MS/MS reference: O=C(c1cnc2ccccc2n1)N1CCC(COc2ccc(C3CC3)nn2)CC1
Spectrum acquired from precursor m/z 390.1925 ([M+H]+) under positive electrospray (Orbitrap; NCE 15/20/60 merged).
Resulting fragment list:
81.070  0.022 C6H9+; 129.044  0.125 C8H5N2+; 137.071  0.025 C7H9N2O+; 147.055  0.942 C8H7N2O+; 175.050  0.047; 254.129  1.000 C15H16N3O+; 390.193  0.043 C22H24N5O2+
